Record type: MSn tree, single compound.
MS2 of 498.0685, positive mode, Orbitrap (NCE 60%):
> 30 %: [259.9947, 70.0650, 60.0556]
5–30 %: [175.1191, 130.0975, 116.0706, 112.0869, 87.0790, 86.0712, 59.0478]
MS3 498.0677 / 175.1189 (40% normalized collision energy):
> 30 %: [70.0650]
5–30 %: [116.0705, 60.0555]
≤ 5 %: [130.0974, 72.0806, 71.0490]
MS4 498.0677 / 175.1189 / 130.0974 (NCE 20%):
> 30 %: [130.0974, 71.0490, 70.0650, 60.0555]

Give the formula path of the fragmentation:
C17H20N7O5S3+, minus C11H5N3O3S3 gives C6H15N4O2+, minus CH3NO gives C5H12N3O+
1. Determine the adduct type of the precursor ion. [M+H]+
2. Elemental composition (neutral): C17H19N7O5S3
3. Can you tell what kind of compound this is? Amino acids, peptides, and analogues
4. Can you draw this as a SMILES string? NC(N)=NCCCC(NC(=O)c1sccc1NS(=O)(=O)c1cccc2nsnc12)C(=O)O
